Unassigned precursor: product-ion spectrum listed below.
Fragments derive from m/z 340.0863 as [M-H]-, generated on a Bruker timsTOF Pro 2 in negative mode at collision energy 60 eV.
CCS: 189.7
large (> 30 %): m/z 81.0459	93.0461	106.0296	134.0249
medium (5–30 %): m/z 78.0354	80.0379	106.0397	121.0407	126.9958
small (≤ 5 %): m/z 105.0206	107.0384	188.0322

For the [M-H]- case the neutral comes to 340.0863 + 1.0073 = 341.0936 Da.
formula_candidates=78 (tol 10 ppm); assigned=C18H16ClN3O2; error=+1.4 ppm; rdbe=12
Peak-by-peak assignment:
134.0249 C7H4NO2-, loss of C11H11ClN2
126.9958 C6H4ClO-, loss of C12H11N3O
106.0296 C6H4NO-, loss of C12H11ClN2O
93.0461 C5H5N2-, loss of C13H10ClNO2
81.0459 C4H5N2-, loss of C14H10ClNO2
Pieces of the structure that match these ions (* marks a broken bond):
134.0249 *Oc1ccc(NC(*)=O)cc1
126.9958 *Oc1ccccc1Cl
106.0296 *Nc1ccc(O*)cc1
93.0461 *Cn1ccnc1C
Everything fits Cc1nccn1CC(=O)Nc1ccc(Oc2ccccc2Cl)cc1, a C18H16ClN3O2 molecule.
